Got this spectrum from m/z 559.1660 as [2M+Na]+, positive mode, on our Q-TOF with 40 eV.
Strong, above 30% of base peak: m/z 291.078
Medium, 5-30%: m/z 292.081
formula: C12H16N2O3S
fragments: 291.078 C12H16N2NaO3S+
